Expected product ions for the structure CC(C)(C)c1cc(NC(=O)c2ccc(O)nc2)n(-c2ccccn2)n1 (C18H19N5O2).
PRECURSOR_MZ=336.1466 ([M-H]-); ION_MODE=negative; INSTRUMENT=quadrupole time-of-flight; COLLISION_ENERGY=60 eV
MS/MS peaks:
93.0454:45 = C5H5N2-|94.0287:100 = C5H4NO-|119.0234:38 = C6H3N2O-|148.0503:5|225.0785:17 = C12H9N4O-
